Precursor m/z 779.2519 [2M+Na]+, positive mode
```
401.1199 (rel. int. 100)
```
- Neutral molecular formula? C18H17F3N4O2
- What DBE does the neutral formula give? 11
- MS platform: Bruker timsTOF Pro 2
- Energy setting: 40 eV
- Collision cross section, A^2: 261.1
